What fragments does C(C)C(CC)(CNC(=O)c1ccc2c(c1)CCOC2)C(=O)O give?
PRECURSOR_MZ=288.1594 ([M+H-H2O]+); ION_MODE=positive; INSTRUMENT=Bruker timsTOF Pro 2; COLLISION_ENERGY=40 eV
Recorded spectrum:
# peak_mz, rel. int., Annotation
77.039, 2, C6H5+
103.055, 11, C8H7+
105.069, 5, C8H9+
133.065, 20, C9H9O+
161.060, 100, C10H9O2+
Ion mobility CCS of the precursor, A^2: 170.9
